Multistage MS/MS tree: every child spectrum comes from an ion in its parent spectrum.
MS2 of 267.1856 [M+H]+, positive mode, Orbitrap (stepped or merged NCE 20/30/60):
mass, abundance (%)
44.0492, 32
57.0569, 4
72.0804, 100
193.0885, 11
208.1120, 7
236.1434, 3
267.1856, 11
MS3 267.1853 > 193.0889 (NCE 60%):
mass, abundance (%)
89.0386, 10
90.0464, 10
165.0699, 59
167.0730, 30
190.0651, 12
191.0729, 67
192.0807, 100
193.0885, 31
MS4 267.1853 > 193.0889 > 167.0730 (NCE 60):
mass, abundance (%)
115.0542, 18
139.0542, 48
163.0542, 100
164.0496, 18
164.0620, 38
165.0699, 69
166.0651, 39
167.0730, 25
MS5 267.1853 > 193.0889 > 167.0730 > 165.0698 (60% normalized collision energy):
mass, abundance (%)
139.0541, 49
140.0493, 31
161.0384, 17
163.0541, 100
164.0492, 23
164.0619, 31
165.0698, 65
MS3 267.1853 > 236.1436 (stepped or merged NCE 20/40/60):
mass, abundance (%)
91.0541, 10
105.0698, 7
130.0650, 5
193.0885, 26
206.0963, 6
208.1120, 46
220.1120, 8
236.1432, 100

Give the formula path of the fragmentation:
C18H23N2+ -(C4H12N)-> C14H11N+ -(C2H2)-> C12H9N+
C18H23N2+ -(CH5N)-> C17H18N+
1. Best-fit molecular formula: C18H22N2
2. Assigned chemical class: Benzazepines / Dibenzazepines
3. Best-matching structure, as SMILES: C(CCNC)N1c2ccccc2CCc2ccccc21
4. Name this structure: desipramine
